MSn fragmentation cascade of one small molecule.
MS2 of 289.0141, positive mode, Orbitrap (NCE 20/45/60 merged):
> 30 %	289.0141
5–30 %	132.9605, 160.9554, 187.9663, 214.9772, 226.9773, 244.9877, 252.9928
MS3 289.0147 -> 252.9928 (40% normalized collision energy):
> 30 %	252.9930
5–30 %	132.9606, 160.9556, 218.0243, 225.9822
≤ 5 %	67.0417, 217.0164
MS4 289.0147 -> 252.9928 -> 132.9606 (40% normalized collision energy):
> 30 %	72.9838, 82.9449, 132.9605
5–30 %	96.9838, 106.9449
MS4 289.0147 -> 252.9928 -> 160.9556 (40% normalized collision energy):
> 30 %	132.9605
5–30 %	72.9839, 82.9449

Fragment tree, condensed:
C11H11Cl2N2O3+ -(H4O2)-> C11H7Cl2N2O+
- Fragmented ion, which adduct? [M+H]+
- Give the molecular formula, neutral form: C11H10Cl2N2O3
- Molecular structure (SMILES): OC1CN(c2nc3cc(Cl)cc(Cl)c3o2)CC1O
